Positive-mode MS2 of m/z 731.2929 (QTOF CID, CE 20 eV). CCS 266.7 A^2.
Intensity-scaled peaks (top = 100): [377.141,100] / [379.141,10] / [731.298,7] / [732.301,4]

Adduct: [2M+Na]+
So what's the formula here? C19H22N4OS
Calculated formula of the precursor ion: C38H44N8NaO2S2+
